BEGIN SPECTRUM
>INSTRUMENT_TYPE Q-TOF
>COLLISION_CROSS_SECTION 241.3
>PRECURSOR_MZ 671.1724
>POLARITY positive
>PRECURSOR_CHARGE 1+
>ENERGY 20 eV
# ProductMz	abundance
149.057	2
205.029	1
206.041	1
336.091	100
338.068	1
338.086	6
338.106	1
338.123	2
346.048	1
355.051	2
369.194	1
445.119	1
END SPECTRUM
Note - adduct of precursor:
[2M+H]+
Formula:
C16H17NO5S
Structure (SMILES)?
COc1ccc2sc(C(=O)N3CCOC(C(=O)O)C3)c(C)c2c1
